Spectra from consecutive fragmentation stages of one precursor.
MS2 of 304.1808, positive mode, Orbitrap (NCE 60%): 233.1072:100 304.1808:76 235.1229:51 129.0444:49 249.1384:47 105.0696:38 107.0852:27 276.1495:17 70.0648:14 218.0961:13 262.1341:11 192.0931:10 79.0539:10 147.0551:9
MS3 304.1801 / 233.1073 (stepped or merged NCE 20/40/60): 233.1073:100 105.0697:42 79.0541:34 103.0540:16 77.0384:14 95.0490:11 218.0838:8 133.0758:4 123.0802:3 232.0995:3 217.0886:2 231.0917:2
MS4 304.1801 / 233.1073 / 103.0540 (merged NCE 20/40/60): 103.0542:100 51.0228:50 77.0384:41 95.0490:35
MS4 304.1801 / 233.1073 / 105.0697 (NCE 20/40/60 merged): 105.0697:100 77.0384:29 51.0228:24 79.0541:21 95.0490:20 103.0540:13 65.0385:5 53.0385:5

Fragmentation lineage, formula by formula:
C20H22N3+, minus C4H9N gives C16H13N2+, minus C8H6N2 gives C8H7+
C20H22N3+, minus C4H9N gives C16H13N2+, minus C8H4N2 gives C8H9+
adduct: [M+H]+
formula: C20H21N3
smiles: c1(-c2nnc(N3CCCC3)c3ccccc23)ccc(C)c(C)c1
